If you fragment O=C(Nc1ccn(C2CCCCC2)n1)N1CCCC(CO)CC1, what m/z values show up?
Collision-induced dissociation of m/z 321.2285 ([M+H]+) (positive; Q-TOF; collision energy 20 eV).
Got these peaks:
strong (>30%): 130.123 192.114 239.151 321.229
medium (5-30%): 84.056 110.035 156.102
weak (<5%): 112.113
CCS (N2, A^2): 177.3
